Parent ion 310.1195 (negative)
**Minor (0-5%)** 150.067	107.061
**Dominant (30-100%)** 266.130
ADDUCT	[M-H]-
CANDIDATE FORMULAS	C17H17N3O3 (-0.7 ppm), C10H23ClN5O2P (-3.3 ppm), C12H26ClN3S2 (+3.6 ppm), C17H20ClF2N (+5.0 ppm), C11H19F2N3O5 (-8.0 ppm); 37 CHNOPSFCl formulas within 10 ppm
FORMULA	C17H17N3O3
FRAGMENTS	266.130 C16H16N3O-, 150.067 C7H8N3O-
SMILES	O=C(NC1CC(C(=O)O)c2ccccc21)c1c[nH]c(C2CC2)n1
INSTRUMENT	Bruker timsTOF Pro 2
COLLISION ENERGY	20 eV
CCS	182.6
